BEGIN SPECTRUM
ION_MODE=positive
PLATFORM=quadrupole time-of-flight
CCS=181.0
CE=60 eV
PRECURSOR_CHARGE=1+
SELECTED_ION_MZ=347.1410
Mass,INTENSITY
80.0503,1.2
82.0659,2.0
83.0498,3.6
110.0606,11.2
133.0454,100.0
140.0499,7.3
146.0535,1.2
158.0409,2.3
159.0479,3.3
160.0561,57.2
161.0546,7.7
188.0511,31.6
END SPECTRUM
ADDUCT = [M+H]+
PRECURSOR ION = C18H20FN2O4+
FORMULA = C18H19FN2O4
RDBE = 10
GROUPS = carboxylic acid; amide; methoxy; benzene ring; pyrrolidine; aryl fluoride
SMILES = COCC1(C(=O)O)CCN(C(=O)c2c[nH]cc2-c2ccc(F)cc2)C1
